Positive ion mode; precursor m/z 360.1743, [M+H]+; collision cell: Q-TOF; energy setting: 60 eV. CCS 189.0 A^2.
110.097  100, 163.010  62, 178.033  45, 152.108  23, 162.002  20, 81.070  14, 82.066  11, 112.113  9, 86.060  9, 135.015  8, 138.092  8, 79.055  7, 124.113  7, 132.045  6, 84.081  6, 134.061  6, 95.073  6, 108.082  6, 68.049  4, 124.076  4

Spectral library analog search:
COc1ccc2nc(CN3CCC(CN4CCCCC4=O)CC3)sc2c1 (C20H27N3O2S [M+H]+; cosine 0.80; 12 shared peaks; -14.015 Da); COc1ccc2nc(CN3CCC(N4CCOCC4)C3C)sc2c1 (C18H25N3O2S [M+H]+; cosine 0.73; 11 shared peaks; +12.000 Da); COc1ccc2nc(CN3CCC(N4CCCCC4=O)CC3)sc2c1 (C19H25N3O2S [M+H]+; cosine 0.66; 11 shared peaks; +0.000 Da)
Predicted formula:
C19H25N3O2S
How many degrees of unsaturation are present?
9
Candidate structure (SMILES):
COc1ccc2nc(CN3CCCC(N4CCCC4=O)CC3)sc2c1
